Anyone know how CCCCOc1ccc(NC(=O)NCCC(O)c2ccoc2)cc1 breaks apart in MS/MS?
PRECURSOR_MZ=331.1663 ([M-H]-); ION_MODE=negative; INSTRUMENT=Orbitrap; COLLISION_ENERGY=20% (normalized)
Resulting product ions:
Intense (above 30% of base peak):
44.0139 [CH2NO-] 41.9983 [CNO-] 166.0511 [C8H8NO3-]
Moderate (5-30%):
109.0294 [C6H5O2-] 107.0378 [C6H5NO-]
